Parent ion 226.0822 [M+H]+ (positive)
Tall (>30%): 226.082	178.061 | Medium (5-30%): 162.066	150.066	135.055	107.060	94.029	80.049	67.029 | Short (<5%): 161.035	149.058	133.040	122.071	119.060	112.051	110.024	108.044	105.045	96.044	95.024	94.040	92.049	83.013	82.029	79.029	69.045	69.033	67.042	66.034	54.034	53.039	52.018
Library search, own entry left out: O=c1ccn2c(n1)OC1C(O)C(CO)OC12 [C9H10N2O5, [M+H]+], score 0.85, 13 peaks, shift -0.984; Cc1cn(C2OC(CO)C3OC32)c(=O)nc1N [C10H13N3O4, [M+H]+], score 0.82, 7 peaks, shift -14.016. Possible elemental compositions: C9H11N3O4 (-0.1 ppm), C7H13F2N3OS (+0.8 ppm), C9H17ClFNS (-2.2 ppm). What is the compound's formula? C9H11N3O4. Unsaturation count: 6. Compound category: Ethers. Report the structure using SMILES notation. N=c1ccn2c(n1)OC1C(O)C(CO)OC12. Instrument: Orbitrap ID-X, MSn scans merged into one pseudo-MS2. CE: merged NCE 20/30/40/60.
